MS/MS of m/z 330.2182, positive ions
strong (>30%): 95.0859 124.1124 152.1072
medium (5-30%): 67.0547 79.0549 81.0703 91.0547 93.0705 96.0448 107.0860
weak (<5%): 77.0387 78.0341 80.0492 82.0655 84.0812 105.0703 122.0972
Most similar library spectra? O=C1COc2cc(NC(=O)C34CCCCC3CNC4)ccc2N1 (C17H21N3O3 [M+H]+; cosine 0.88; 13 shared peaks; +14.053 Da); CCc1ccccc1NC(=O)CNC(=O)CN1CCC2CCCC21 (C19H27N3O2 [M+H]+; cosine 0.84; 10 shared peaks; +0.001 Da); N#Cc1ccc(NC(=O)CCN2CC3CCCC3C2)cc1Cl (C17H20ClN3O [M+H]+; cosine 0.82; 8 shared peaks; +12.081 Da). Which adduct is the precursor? [M+H]+. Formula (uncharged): C19H27N3O2. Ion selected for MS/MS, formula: C19H28N3O2+. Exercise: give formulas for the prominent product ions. 152.1072 C9H14NO+, 124.1124 C8H14N+, 96.0448 C5H6NO+, 95.0859 C7H11+, 91.0547 C7H7+, 81.0703 C6H9+, 79.0549 C6H7+, 67.0547 C5H7+. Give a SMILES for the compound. O=C(N1CCC(Oc2ccccn2)CC1)C12CCCCC1CNC2. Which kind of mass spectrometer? Bruker timsTOF Pro 2. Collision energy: 60 eV. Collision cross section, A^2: 173.0.
